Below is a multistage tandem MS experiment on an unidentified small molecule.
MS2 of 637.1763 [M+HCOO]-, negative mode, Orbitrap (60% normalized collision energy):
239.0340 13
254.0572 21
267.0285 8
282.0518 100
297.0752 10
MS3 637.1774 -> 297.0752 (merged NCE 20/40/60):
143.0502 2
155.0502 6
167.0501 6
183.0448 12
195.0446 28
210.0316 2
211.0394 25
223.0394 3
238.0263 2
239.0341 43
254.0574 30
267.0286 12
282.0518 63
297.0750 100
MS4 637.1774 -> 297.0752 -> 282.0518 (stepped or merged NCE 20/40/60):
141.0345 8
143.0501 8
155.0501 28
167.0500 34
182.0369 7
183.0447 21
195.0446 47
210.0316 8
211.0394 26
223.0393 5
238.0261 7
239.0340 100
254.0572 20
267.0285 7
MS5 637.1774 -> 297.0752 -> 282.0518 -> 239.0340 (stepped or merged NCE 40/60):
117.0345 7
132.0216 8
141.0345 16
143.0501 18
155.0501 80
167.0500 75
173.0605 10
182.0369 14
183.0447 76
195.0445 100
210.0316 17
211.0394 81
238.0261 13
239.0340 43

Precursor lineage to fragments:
C29H33O16- -(C12H20O11)-> C17H13O5- -(CH3)-> C16H10O5- -(C2H3O)-> C14H7O4-
Formula: C28H32O14
Class: Phenylpropanoids and polyketides > Isoflavonoids > Isoflavonoid O-glycosides
Smiles: COc1ccc(-c2coc3cc(OC4OC(COC5OCC(O)(CO)C5O)C(O)C(O)C4O)c(OC)cc3c2=O)cc1
